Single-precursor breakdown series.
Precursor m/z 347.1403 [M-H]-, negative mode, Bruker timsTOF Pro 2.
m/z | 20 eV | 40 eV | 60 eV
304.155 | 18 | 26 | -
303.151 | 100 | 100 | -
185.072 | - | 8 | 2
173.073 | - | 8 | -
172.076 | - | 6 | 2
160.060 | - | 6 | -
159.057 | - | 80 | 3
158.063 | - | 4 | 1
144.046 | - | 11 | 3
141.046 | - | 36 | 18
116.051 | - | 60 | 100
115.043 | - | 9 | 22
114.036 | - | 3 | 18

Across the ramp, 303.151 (C20H19N2O-) is the base peak at the low end and 116.051 (C8H6N-) at the high end.
1. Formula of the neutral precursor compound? C21H20N2O3
2. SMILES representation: O=C(c1cccc2cc[nH]c12)N1CCC(C(=O)O)(c2ccccc2)CC1
3. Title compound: 1-(1H-indole-7-carbonyl)-4-phenylpiperidine-4-carboxylic acid
